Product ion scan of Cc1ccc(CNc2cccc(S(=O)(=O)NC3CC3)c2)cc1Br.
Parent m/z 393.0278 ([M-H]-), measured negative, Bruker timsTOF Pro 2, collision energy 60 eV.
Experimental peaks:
(64.970 4) "HO2S-", (78.921 100) "Br-", (91.043 32) "C6H5N-", (92.050 21) "C6H6N-", (108.045 33), (108.048 22), (156.010 6), (156.012 3) "C6H6NO2S-"
CCS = 191.2
